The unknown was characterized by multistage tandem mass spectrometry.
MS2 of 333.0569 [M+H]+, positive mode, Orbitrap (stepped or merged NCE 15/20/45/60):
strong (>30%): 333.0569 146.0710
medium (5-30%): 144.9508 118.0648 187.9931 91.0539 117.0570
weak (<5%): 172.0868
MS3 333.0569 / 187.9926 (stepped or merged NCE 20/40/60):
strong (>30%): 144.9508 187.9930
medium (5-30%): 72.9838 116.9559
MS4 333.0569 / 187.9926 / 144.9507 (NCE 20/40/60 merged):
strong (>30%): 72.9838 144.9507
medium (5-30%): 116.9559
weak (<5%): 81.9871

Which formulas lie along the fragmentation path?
C15H14ClN4OS+, minus C8H7N3 gives C7H7ClNOS+, minus C2H5N gives C5H2ClOS+
Elemental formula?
C15H13ClN4OS
Structure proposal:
O=C(NCCn1ccc(-c2ccncc2)n1)c1ccc(Cl)s1
